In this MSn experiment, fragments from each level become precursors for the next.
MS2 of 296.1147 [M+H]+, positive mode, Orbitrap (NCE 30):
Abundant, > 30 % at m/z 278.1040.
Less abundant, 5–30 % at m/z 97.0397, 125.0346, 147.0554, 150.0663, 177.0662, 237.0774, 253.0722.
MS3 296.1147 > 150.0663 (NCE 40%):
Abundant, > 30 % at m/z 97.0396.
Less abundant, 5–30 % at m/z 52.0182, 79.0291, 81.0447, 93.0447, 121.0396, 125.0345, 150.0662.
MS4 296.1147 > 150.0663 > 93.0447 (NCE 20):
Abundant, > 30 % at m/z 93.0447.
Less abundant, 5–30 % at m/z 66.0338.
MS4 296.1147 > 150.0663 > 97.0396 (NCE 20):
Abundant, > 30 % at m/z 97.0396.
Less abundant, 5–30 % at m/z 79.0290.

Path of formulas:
C15H14N5O2+ -(C8H6N2O)-> C7H8N3O+ -(C2H3NO)-> C5H5N2+
C15H14N5O2+ -(C8H6N2O)-> C7H8N3O+ -(C3H3N)-> C4H5N2O+
State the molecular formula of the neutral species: C15H13N5O2. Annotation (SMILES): CN(Cc1nc(=O)c2ccccc2[nH]1)C(=O)c1cnccn1. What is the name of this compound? N-methyl-N-[(4-oxo-3,4-dihydroquinazolin-2-yl)methyl]pyrazine-2-carboxamide.
